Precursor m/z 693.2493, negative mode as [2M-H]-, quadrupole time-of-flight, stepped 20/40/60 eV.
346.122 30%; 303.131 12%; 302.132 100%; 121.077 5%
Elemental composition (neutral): C17H18FN3O4
What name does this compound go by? 2-(3-fluoro-4-methoxyphenyl)-2-[(4,5,6,7-tetrahydro-1H-indazol-3-yl)formamido]acetic acid
Putative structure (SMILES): COc1ccc(C(NC(=O)c2n[nH]c3c2CCCC3)C(=O)O)cc1F
